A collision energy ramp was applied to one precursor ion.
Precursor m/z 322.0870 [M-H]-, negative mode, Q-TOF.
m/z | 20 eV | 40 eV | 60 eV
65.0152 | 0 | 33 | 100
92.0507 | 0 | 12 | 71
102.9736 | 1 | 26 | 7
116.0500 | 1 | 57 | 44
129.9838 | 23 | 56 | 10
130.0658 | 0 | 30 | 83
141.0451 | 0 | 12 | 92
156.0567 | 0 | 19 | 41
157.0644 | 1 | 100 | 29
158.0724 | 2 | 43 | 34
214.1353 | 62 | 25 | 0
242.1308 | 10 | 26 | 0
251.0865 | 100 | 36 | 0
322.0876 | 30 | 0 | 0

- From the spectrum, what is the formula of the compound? C14H17N3O4S
- Putative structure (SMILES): CCCCN(c1ccccc1C(=O)O)S(=O)(=O)c1cn[nH]c1
- Name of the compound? 2-(N-butyl-1H-pyrazole-4-sulfonamido)benzoic acid
